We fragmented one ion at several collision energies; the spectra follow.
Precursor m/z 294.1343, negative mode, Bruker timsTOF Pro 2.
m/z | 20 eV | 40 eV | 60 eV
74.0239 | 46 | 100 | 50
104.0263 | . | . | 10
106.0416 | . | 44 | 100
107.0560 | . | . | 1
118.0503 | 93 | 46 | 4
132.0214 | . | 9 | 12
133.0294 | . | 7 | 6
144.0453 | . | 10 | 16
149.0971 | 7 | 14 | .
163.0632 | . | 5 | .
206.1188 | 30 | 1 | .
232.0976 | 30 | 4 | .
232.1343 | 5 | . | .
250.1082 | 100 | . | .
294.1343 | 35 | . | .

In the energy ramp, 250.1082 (C13H16NO4-) starts as the base peak and 106.0416 (C7H6O-) ends as it.
ADDUCT	[M-H]-
FRAGMENTS	250.1082 C13H16NO4-; 232.0976 C13H14NO3-; 206.1188 C12H16NO2-; 149.0971 C10H13O-; 144.0453 C9H6NO-; 132.0214 C8H4O2-; 118.0503 C4H8NO3-; 106.0416 C7H6O-
FORMULA	C15H21NO5
SMILES	CC(C)Oc1cccc(CC(=O)NC(C(=O)O)C(C)O)c1
